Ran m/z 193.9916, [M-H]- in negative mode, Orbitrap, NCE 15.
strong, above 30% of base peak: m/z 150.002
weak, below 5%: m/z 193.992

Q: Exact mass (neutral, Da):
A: 194.9990
Q: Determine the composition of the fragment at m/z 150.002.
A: C7H4NOS-
Q: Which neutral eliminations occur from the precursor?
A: CO2 (carbon dioxide) to 150.002
Q: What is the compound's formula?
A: C8H5NO3S
Q: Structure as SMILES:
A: c1c(C(=O)O)sc2c(=O)[nH]ccc12
